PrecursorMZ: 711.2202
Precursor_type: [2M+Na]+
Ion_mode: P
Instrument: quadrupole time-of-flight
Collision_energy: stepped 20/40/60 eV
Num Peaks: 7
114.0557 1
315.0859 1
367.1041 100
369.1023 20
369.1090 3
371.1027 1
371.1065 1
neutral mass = 344.1152
formula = C16H17ClN6O
fragments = 367.1041 C16H17ClN6NaO+
